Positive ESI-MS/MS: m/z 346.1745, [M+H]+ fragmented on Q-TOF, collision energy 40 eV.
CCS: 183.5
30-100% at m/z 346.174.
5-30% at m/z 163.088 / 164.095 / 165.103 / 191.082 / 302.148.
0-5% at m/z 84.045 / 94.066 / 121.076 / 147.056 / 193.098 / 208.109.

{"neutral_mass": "345.1664", "precursor_ion": "C16H23F3N3O2+", "fragments": "302.148 C14H19F3N3O+; 208.109 C10H14N3O2+; 193.098 C10H13N2O2+; 191.082 C10H11N2O2+; 165.103 C9H13N2O+", "formula": "C16H22F3N3O2", "rdbe": "6", "groups": "amide; aniline nitrogen; pyridine; morpholine; trifluoromethyl", "smiles": "CCC(CNC(=O)c1cncc(N2CCOCC2)c1)CC(F)(F)F"}
